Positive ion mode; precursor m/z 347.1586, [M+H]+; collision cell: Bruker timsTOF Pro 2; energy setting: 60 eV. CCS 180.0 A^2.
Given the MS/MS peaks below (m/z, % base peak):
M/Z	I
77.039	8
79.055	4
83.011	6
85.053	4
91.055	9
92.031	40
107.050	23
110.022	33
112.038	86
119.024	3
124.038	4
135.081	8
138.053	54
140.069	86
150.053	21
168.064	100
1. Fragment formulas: 168.064 C6H9F3NO+; 140.069 C5H9F3N+; 112.038 C3H5F3N+
2. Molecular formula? C16H21F3N2O3
3. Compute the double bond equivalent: 6
4. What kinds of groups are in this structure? amide; tertiary amine; benzene ring; morpholine; trifluoromethyl
5. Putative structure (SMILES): CCOc1cccc(CNC(=O)C2COCCN2CC(F)(F)F)c1
